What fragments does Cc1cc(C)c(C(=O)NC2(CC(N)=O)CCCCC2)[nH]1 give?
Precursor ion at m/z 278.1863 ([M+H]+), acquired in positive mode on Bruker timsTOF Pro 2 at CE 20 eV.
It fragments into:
(96.081 55) [C6H10N+] (98.097 199) [C6H12N+] (122.061 706) [C7H8NO+]
(140.108 176) [C8H14NO+] (157.134 999) [C8H17N2O+] (183.112 34) [C9H15N2O2+]
(219.148 223) [C13H19N2O+] (261.162 577) [C15H21N2O2+]
Ion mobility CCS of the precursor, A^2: 164.6
